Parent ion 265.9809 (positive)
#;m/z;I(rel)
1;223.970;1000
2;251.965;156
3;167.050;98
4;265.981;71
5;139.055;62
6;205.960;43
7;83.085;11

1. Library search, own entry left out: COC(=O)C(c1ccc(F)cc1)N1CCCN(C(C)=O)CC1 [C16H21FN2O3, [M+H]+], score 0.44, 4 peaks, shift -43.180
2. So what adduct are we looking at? [M+H]+
3. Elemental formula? C11H8BrNO2
4. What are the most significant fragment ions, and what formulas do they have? 251.965 C10H7BrNO2+; 223.970 C9H7BrNO+; 205.960 C9H5BrN+
5. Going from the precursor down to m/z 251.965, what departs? CH2
6. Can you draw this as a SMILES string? COC(=O)c1ccc2c(Br)cccc2n1
7. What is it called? Methyl 5-bromoquinoline-2-carboxylate
8. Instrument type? Orbitrap ID-X
9. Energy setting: 30% (normalized)
